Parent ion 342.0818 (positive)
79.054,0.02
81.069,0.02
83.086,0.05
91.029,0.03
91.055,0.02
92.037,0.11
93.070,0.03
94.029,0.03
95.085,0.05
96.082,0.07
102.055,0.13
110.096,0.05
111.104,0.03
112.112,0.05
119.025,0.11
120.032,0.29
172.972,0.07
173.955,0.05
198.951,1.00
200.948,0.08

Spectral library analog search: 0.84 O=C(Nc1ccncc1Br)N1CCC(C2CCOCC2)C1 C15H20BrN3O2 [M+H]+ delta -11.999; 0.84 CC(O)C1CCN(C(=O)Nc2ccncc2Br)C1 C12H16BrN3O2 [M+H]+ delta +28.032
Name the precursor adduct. [M+H]+
Proposed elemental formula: C14H20BrN3O2
Groups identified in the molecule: methoxy; urea; pyridine; aryl bromide
Translate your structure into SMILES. COC1(C)CCCN(C(=O)Nc2ccncc2Br)CC1
Instrument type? Bruker timsTOF Pro 2
Collision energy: 60 eV
CCS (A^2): 170.4
